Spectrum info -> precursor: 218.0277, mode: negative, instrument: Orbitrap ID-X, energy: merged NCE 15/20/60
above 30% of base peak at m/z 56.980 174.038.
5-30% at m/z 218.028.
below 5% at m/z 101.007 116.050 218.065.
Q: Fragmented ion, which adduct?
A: [M-H]-
Q: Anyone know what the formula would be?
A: C11H9NO2S
Q: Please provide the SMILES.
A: O=C(O)c1cnc(Cc2ccccc2)s1
